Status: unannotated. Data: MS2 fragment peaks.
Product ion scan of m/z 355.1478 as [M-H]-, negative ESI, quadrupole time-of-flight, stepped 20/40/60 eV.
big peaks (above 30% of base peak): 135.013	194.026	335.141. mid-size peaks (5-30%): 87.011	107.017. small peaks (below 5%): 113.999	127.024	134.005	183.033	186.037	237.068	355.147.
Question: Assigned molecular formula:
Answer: C17H22F2N2O4
Question: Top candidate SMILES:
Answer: COC(=O)c1cc(NC(=O)C(C)NC(=O)CC(C)(C)C)c(F)cc1F
